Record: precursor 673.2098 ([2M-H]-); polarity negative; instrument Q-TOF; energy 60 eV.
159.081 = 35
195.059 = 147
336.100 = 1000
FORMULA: C17H20ClNO4
RDBE: 8
GROUPS: carboxylic acid; amide; benzene ring; pyrrolidine; aryl chloride
SMILES: C1COCCC1(C(=O)N1CCC(C(=O)O)C1)c1ccccc1Cl
NAME: 1-[4-(2-chlorophenyl)oxane-4-carbonyl]pyrrolidine-3-carboxylic acid
